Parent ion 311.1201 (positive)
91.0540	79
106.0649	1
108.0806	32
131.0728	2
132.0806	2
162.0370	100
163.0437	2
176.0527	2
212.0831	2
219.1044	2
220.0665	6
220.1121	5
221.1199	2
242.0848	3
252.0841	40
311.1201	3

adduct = [M+H]+
neutral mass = 310.1140
candidate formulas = C12H20ClF5O (+1.7 ppm), C9H17F2N6O2P (+3.1 ppm), C18H15FN2O2 (+3.4 ppm), C18H18N2OS (-3.7 ppm); 26 CHNOPSFCl formulas within 5 ppm
formula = C18H18N2OS
diagnostic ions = 91.0540 = benzyl/tropylium
groups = amide; thioether; benzene ring; indole
smiles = Cn1cc(SCC(=O)NCc2ccccc2)c2ccccc21
instrument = Orbitrap ID-X
collision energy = NCE 30
